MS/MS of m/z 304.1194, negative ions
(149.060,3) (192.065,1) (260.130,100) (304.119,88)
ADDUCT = [M-H]-
FORMULA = C16H19NO5
FRAGMENTS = 260.130 C15H18NO3-
GROUPS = carboxylic acid, amide, benzene ring, piperidine
SMILES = O=C(O)C1CCCN(C(=O)c2ccc3c(c2)OCCCO3)C1
NAME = 1-(3,4-dihydro-2H-1,5-benzodioxepine-7-carbonyl)piperidine-3-carboxylic acid
INSTRUMENT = Bruker timsTOF Pro 2
COLLISION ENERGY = 20 eV
CCS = 173.4
